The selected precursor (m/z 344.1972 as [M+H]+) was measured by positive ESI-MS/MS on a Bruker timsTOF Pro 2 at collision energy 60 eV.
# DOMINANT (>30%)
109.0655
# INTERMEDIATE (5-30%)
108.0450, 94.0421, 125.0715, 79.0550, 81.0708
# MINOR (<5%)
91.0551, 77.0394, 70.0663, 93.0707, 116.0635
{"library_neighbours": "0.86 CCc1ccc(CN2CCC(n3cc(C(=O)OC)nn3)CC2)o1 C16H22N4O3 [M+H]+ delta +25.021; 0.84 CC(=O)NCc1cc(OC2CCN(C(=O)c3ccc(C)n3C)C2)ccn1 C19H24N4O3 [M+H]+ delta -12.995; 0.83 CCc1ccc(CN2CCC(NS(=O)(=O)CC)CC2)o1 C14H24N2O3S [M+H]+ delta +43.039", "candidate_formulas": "C19H25N3O3 (+1.0 ppm), C13H30ClN3O5 (+7.4 ppm), C16H29N3O3S (-8.9 ppm); 38 CHNOPSFCl formulas within 10 ppm", "formula": "C19H25N3O3", "fragments": "125.0715 C6H9N2O+, 109.0655 C7H9O+, 108.0450 C6H6NO+", "smiles": "CCc1ccc(CN2CCC(Oc3ccnc(CNC(C)=O)c3)C2)o1"}
